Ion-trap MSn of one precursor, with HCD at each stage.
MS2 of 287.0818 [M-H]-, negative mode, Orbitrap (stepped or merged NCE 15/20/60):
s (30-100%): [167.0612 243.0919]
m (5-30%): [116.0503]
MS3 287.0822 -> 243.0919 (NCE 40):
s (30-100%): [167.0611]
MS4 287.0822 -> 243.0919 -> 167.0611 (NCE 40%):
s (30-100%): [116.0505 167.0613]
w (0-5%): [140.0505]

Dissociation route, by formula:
C18H11N2O2- -(CO2)-> C17H11N2- -(C6H4)-> C11H7N2-
Q: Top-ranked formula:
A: C18H12N2O2
Q: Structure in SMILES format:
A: N#CC(=Cc1cn(-c2ccccc2)c2ccccc12)C(=O)O
